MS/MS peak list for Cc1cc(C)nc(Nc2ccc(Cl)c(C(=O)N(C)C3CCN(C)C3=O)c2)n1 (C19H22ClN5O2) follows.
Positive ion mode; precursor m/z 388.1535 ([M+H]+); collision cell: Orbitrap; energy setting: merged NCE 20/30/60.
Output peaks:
m/z 121.0645   3 / 167.0243   3 / 196.0870   6 / 197.0946   29 / 217.0401   12 / 224.0818   3 / 231.0559   2 / 232.0637   52 / 260.0585   100 / 388.1541   9
